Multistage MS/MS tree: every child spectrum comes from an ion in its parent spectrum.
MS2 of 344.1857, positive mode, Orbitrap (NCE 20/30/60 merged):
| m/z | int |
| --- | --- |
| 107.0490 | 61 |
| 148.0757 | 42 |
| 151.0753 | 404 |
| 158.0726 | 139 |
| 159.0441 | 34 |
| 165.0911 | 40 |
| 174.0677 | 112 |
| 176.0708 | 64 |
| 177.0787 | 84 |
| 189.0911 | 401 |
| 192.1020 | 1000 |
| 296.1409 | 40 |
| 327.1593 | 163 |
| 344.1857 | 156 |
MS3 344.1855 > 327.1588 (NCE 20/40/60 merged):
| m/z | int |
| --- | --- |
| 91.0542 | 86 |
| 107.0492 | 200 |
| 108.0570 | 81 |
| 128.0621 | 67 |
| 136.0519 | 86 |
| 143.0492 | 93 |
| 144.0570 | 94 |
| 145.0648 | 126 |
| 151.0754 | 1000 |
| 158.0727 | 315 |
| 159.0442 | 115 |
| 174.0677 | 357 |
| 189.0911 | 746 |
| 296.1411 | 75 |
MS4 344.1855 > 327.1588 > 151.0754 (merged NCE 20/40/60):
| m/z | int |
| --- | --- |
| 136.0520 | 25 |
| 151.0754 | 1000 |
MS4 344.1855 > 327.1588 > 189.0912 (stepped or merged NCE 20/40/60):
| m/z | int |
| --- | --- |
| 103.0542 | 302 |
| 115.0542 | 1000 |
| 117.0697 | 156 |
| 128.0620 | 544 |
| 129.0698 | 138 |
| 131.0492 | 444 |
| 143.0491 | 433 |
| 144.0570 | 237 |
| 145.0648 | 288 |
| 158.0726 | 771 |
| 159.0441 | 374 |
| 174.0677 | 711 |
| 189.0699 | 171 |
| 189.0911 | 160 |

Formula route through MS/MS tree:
C20H26NO4+ -(H3N)-> C20H23O4+ -(C11H12O2)-> C9H11O2+
C20H26NO4+ -(H3N)-> C20H23O4+ -(C8H10O2)-> C12H13O2+
{"adduct": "[M+H]+", "formula": "C20H25NO4", "class": "Isoquinolines and derivatives / Benzylisoquinolines", "name": "Tetrahydropapaverine", "smiles": "COc1ccc(CC2NCCc3cc(OC)c(OC)cc32)cc1OC"}
